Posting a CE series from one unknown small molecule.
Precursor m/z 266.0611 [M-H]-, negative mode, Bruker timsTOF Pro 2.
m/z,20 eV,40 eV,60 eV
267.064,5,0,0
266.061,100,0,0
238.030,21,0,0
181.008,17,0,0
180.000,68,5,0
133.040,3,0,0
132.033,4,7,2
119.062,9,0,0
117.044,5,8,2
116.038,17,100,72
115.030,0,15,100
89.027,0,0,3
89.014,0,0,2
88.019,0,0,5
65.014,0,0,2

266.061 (C11H12N3O3S-) dominates at low energy and 115.030 (C7H3N2-) at high energy.
FRAGMENTS	238.030 C9H8N3O3S-; 181.008 C7H5N2O2S-; 180.000 C7H4N2O2S-; 116.038 C7H4N2-; 115.030 C7H3N2-
FORMULA	C11H13N3O3S
SMILES	Cc1ncc(S(=O)(=O)N2CCC(O)C2)cc1C#N
NAME	5-{[(3R)-3-hydroxypyrrolidin-1-yl]sulfonyl}-2-methylpyridine-3-carbonitrile
